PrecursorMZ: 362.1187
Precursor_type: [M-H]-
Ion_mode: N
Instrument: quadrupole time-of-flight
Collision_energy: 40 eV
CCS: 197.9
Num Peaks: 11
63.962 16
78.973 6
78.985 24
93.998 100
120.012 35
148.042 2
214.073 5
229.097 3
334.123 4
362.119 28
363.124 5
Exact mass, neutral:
363.1253
Write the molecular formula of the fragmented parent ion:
C17H20N3O4S-
State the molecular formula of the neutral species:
C17H21N3O4S
Which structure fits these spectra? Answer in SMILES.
COc1ccc2nc(C(=O)N3CCC(NS(C)(=O)=O)CC3)ccc2c1
